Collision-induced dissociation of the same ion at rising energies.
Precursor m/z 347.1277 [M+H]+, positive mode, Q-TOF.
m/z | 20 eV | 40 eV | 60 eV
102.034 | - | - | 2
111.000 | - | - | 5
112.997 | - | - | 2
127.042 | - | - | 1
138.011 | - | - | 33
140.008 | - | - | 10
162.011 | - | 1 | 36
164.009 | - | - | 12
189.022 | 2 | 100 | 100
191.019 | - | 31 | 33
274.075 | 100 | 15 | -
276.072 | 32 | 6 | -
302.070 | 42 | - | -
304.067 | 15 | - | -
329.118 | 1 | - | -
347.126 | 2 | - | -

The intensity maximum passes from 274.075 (C14H13ClN3O+) at low energy to 189.022 (C10H6ClN2+) at high energy.
What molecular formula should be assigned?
C17H19ClN4O2
SMILES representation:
CCNC(=O)CN(CC)C(=O)c1ccnc(-c2ccc(Cl)cc2)n1
Which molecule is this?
2-{1-[2-(4-chlorophenyl)pyrimidin-4-yl]-N-ethylformamido}-N-ethylacetamide
